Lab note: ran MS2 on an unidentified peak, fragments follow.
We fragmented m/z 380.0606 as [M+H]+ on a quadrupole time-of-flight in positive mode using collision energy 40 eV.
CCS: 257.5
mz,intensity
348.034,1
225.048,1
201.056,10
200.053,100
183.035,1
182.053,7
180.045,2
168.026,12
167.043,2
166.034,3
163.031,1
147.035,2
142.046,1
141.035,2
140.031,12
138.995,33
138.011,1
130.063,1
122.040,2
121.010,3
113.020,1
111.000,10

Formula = C17H12ClF2N3O3
Smiles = COC(=O)c1cc(NCc2noc(-c3cccc(Cl)c3)n2)c(F)cc1F
Name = methyl 5-({[5-(3-chlorophenyl)-1,2,4-oxadiazol-3-yl]methyl}amino)-2,4-difluorobenzoate
